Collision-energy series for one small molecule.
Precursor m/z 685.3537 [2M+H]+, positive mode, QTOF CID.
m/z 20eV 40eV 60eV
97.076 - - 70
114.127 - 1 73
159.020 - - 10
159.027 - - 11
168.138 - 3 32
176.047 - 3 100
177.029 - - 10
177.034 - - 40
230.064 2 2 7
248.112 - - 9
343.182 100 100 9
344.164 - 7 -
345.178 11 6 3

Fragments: 176.047 C5H10N3O2S+; 168.138 C10H18NO+; 114.127 C7H16N+; 97.076 C5H9N2+
Formula: C15H26N4O3S
Smiles: N(CCC(=O)N1CCCCC1CC)S(=O)(=O)c1cn(C)c(C)n1
Name: N-[3-(2-ethylpiperidin-1-yl)-3-oxopropyl]-1,2-dimethyl-1H-imidazole-4-sulfonamide
